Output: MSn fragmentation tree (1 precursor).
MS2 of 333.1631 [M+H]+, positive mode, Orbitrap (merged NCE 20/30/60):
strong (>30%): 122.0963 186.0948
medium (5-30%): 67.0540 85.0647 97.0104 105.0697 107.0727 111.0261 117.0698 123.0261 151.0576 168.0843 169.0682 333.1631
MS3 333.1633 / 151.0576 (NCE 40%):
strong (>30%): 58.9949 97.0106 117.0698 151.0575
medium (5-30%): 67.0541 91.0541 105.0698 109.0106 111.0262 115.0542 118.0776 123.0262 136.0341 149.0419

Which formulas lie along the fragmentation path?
C18H25N2O2S+, minus C9H14N2O2 gives C9H11S+
formula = C18H24N2O2S
smiles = Cc1ccc(NC(=O)NCCC(CCO)c2cccs2)cc1C
